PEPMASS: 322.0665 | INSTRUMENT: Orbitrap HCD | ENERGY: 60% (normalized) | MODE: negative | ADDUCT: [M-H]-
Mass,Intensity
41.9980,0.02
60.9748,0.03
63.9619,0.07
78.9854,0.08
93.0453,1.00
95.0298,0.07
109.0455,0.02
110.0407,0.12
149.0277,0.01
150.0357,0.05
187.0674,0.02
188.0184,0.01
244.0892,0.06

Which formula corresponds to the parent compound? C14H14FN3O3S. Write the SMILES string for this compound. c1ccc(NC(=O)CN(c2cccc(F)c2)S(C)(=O)=O)cn1. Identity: 2-[3-fluoro(methylsulfonyl)anilino]-N-(3-pyridinyl)acetamide.
